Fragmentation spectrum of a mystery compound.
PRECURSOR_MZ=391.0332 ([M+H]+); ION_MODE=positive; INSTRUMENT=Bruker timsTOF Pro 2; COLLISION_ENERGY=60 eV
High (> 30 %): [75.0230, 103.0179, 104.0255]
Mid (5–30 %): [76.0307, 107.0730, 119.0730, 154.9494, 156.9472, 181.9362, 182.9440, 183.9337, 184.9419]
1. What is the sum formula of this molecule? C14H19BrN2O4S
2. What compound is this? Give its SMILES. CC1CN(C(=O)c2ccc(Br)c(S(=O)(=O)N(C)C)c2)CCO1
